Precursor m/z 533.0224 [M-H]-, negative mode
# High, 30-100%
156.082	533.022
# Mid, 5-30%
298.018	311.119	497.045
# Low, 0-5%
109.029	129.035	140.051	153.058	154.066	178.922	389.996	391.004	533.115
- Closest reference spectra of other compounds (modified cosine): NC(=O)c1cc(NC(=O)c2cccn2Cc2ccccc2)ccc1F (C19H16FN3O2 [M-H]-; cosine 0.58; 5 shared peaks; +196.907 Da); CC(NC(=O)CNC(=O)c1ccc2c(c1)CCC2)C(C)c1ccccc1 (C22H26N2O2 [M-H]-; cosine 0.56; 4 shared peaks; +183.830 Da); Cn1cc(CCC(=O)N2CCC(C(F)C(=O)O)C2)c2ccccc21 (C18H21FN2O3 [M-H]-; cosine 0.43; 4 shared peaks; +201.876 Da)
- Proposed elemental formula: C25H18Cl3FN2O4
- Exam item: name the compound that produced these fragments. Safusidenib
- Which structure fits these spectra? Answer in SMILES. Cc1cn(C(=O)c2c(-c3c(Cl)cc(Cl)cc3Cl)noc2C(C)(C)F)c2cccc(C=CC(=O)O)c12
- Which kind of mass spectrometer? Orbitrap ID-X, MSn scans merged into one pseudo-MS2
- Collision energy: merged NCE 20/30/40/60
